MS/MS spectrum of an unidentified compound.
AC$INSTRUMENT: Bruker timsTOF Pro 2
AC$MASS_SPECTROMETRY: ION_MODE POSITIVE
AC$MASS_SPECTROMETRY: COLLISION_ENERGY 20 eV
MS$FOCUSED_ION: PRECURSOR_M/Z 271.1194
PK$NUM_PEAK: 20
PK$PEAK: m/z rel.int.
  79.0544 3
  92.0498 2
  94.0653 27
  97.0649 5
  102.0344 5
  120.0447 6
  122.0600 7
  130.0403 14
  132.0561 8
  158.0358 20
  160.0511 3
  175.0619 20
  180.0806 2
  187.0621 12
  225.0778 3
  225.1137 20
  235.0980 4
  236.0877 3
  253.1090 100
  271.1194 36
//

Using [M+H]+, the arithmetic 271.1194 - 1.0073 gives 270.1121 Da for M.
22 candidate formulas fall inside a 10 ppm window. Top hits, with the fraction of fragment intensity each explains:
C6H16ClFN8O +0.6 ppm, 69%
C11H23FO2S2 -0.8 ppm, 60%
C14H14N4O2 +1.7 ppm, 97%
C11H15FN4O3 -2.6 ppm, 71%
Selected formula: C14H14N4O2 (error +1.7 ppm, RDBE 10).
Fragment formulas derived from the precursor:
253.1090 C14H13N4O+, loss of water (H2O)
225.1137 C13H13N4+, loss of CH2O2
175.0619 C8H7N4O+, loss of C6H8O
158.0358 C8H4N3O+, loss of C6H11NO
94.0653 C6H8N+, loss of C8H7N3O2
Suggested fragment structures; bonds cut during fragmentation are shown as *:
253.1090 *C1CN(C(=O)c2nnc3ccccc3n2)CC12CC2
175.0619 *N(*)C(=O)c1nnc2ccccc2n1
158.0358 *C(=O)c1nnc2ccccc2n1
94.0653 *C1CN(*)CC12CC2
Verdict: O=C(c1nnc2ccccc2n1)N1CC(O)C2(CC2)C1 (formula C14H14N4O2).
